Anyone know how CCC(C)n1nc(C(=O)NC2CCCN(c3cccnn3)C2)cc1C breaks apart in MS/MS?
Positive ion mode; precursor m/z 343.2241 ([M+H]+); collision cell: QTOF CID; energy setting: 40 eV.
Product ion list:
intense (>30%):
109.041 [C5H5N2O+], 162.103 [C9H12N3+], 165.103 [C9H13N2O+]
moderate (5-30%):
108.056 [C5H6N3+], 134.072 [C7H8N3+]
faint (<5%):
96.056 [C4H6N3+], 120.056 [C6H6N3+], 180.113 [C9H14N3O+], 192.114 [C10H14N3O+], 248.175 [C14H22N3O+], 343.224 [C18H27N6O+]
CCS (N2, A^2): 186.8
